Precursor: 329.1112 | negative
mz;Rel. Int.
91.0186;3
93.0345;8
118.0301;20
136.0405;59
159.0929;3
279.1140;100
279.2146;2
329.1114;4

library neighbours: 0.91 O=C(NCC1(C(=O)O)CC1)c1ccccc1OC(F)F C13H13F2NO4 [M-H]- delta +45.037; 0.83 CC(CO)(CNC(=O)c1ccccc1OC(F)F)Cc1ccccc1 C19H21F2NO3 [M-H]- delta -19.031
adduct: [M-H]-
formula: C18H16F2N2O2
smiles: O=C(NCCc1c[nH]c2ccccc12)c1ccccc1OC(F)F
name: 2-(difluoromethoxy)-N-[2-(1H-indol-3-yl)ethyl]benzamide
instrument: Bruker timsTOF Pro 2
collision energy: 20/40/60 eV combined
ccs: 170.7
